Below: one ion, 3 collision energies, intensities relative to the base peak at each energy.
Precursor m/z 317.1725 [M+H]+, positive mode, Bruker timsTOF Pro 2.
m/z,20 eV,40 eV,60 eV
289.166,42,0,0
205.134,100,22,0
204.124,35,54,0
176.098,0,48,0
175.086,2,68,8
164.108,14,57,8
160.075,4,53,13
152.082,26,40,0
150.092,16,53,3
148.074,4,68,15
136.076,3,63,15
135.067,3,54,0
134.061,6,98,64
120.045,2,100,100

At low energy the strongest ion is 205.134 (C12H17N2O+), but at high energy 120.045 (C7H6NO+) outgrows it.
FRAGMENTS: 205.134 C12H17N2O+, 175.086 C10H11N2O+, 164.108 C10H14NO+, 160.075 C10H10NO+, 150.092 C9H12NO+, 148.074 C9H10NO+, 136.076 C8H10NO+, 134.061 C8H8NO+
FORMULA: C15H20N6O2
SMILES: c1nnnn1CC(=O)N1CCN(c2ccccc2OCC)CC1
NAME: 1-[4-(2-ethoxyphenyl)piperazin-1-yl]-2-(1H-1,2,3,4-tetrazol-1-yl)ethan-1-one
